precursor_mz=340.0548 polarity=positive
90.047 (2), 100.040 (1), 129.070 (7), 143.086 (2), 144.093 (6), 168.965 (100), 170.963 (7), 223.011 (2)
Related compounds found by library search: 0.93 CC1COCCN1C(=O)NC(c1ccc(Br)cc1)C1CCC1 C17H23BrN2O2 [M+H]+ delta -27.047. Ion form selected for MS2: [M+H]+. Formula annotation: C15H18BrNO3. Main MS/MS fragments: 168.965 C7H6Br+, 144.093 C11H12+. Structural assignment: CC(C(=O)O)C(=O)NC(c1ccc(Br)cc1)C1CCC1. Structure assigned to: 2-{[(4-bromophenyl)(cyclobutyl)methyl]carbamoyl}-2-methylacetic acid. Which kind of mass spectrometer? Bruker timsTOF Pro 2. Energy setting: 40 eV. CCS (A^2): 245.6.
